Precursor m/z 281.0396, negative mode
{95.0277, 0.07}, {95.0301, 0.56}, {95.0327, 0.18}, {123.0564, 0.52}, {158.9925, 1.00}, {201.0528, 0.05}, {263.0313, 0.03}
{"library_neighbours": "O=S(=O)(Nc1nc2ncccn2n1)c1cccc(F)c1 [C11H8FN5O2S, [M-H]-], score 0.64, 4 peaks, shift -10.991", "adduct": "[M-H]-", "candidate_formulas": "C13H4F2N6 (+1.2 ppm), C12H11FN2O3S (-2.0 ppm), C7H14F3O6P (-4.0 ppm), C9H12F2N2O4S (-6.1 ppm); 53 CHNOPSFCl formulas within 10 ppm", "formula": "C12H11FN2O3S", "groups": "sulfonamide, benzene ring, pyridine, aryl fluoride", "smiles": "Cn1cccc(NS(=O)(=O)c2ccc(F)cc2)c1=O", "name": "4-fluoro-N-(1-methyl-2-oxo-1,2-dihydropyridin-3-yl)benzene-1-sulfonamide", "instrument": "Bruker timsTOF Pro 2", "collision_energy": "40 eV", "ccs": "160.2"}
